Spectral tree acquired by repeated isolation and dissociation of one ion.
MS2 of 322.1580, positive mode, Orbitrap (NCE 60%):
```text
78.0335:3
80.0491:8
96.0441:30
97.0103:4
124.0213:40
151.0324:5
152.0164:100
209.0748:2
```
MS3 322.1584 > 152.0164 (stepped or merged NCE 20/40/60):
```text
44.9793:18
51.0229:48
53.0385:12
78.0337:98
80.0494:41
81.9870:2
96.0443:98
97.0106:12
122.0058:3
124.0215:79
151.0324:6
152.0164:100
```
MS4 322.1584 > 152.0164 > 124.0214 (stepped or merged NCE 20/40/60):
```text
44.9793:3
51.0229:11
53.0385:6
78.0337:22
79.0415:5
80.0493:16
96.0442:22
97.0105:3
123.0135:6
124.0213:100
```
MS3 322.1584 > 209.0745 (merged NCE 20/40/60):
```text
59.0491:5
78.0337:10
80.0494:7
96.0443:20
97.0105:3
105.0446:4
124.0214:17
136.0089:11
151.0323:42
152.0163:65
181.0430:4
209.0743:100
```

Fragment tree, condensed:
C16H24N3O2S+ -(C9H18N2O)-> C7H6NOS+ -(CO)-> C6H6NS+
C16H24N3O2S+ -(C6H11NO)-> C10H13N2OS+
Precursor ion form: [M+H]+
What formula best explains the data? C16H23N3O2S
Elucidated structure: c1ccc(C(=O)N2CCCN(C3CCOC3)CC2)c(SC)n1
